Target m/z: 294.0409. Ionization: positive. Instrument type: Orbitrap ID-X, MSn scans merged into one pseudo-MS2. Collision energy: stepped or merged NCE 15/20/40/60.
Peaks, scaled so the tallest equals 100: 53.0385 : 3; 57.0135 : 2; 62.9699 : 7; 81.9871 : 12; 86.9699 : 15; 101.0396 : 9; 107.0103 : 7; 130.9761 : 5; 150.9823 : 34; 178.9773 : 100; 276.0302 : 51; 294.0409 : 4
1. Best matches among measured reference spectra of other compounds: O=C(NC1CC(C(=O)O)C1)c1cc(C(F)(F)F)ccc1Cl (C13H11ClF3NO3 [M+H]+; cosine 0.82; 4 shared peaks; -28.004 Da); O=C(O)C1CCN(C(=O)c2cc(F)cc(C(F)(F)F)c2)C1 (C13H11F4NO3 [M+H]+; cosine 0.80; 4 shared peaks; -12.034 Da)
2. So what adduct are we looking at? [M+H]+
3. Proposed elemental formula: C11H10F3NO3S
4. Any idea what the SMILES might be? O=C(NCC1(C(=O)O)CC1)c1cscc1C(F)(F)F
